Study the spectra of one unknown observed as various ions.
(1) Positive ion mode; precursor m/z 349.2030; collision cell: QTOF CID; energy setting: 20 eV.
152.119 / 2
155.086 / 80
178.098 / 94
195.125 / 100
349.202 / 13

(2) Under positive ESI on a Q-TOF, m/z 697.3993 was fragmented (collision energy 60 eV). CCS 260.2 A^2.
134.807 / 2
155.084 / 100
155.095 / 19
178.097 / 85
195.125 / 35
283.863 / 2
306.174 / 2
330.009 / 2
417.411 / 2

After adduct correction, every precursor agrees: 348.1957 from 349.2030 as [M+H]+, 348.1960 from 697.3993 as [2M+H]+.
Q: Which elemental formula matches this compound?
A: C21H24N4O
Q: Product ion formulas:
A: from the [M+H]+ precursor, 195.125 C9H15N4O+; 178.098 C9H12N3O+; 155.086 C12H11+
Q: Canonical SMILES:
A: CC(NC(=O)N1CCC(c2c[nH]cn2)CC1)c1cccc2ccccc12
Q: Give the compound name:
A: 4-(1H-imidazol-4-yl)-N-[1-(naphthalen-1-yl)ethyl]piperidine-1-carboxamide
